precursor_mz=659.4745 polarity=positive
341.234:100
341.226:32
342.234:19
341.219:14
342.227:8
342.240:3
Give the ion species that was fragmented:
[2M+Na]+
MolecularFormula:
C18H30N4O
Precursor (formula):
C36H60N8NaO2+
MS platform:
Bruker timsTOF Pro 2
Energy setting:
40 eV
Collision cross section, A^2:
281.5
